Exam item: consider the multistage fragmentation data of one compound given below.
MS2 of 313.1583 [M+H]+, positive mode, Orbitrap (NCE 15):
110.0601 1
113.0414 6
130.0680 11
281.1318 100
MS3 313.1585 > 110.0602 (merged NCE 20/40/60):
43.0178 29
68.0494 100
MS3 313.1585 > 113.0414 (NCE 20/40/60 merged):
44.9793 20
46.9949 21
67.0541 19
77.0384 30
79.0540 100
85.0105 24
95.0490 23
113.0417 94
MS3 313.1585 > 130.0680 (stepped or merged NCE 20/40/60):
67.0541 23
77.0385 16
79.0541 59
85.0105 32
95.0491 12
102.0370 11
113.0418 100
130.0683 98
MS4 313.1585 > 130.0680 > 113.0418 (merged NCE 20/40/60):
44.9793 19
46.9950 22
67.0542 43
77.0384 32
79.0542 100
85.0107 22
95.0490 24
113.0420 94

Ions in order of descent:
C15H25N2O3S+ -(C9H17NO2S)-> C6H8NO+
C15H25N2O3S+ -(C9H16N2O3)-> C6H9S+
C15H25N2O3S+ -(C9H13NO3)-> C6H12NS+ -(H3N)-> C6H9S+
formula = C15H24N2O3S
smiles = COC1(CNC(=O)CCc2c(C)noc2C)CCSCC1
